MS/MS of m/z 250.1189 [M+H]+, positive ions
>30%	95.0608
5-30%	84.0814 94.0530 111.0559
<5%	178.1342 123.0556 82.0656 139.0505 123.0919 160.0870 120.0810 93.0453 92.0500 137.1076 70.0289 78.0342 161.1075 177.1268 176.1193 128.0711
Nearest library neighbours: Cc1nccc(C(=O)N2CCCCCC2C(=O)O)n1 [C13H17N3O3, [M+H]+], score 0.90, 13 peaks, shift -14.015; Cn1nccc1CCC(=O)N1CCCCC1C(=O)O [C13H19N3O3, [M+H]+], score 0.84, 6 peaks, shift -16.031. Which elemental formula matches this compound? C12H15N3O3. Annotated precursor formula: C12H16N3O3+. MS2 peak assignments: 178.1342 C10H16N3+; 123.0556 C6H7N2O+; 95.0608 C5H7N2+; 94.0530 C5H6N2+; 84.0814 C5H10N+. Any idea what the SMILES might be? Cc1nccc(C(=O)N2CCCCC2C(=O)O)n1. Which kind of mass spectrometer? Bruker timsTOF Pro 2. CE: 40 eV. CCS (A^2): 161.2.
